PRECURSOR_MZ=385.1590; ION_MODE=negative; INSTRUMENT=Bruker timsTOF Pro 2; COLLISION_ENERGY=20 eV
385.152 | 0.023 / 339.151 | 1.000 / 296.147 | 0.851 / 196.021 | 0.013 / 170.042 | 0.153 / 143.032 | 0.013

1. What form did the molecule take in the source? [M+HCOO]-
2. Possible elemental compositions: C17H22F2N2O3 (+2.8 ppm), C12H22F6N2O2 (+6.6 ppm), C16H24N2O6 (-7.8 ppm); 46 CHNOPSFCl formulas within 10 ppm
3. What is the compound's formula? C17H22F2N2O3
4. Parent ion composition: C18H23F2N2O5-
5. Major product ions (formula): 339.151 C17H21F2N2O3-, 296.147 C16H20F2NO2-, 170.042 C8H6F2NO-
6. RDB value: 7
7. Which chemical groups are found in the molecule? urea; benzene ring; aryl fluoride
8. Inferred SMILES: O=C(NCCCC1CCCCO1)NC1COc2cc(F)cc(F)c21
